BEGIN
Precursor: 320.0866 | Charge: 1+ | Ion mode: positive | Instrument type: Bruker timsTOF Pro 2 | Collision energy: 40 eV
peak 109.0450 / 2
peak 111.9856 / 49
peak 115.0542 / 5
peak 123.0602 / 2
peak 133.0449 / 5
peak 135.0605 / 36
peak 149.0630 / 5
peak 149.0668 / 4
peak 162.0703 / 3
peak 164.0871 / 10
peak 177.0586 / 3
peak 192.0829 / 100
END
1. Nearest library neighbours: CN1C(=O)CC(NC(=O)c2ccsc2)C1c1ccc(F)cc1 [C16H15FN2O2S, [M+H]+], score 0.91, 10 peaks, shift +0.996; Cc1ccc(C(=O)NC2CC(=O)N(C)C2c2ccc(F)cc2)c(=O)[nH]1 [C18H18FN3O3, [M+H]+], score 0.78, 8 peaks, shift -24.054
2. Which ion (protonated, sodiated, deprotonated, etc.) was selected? [M+H]+
3. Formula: C15H14FN3O2S
4. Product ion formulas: 192.0829 C11H11FNO+; 164.0871 C10H11FN+; 135.0605 C9H8F+; 133.0449 C9H6F+; 111.9856 C4H2NOS+
5. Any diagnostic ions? 109.0450 = fluorobenzyl
6. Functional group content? amide, lactam, benzene ring, thiazole, aryl fluoride
7. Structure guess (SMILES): CN1C(=O)CC(NC(=O)c2cscn2)C1c1ccc(F)cc1
